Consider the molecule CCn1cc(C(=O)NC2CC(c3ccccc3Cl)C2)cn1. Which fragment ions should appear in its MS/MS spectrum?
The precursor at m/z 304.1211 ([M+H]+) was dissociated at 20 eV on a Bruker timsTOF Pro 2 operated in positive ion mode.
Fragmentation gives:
97.076 (27, C5H9N2+), 123.056 (312, C6H7N2O+), 129.070 (142, C10H9+), 130.078 (167, C10H10+), 140.082 (357, C6H10N3O+), 165.047 (999, C10H10Cl+), 304.121 (737, C16H19ClN3O+)
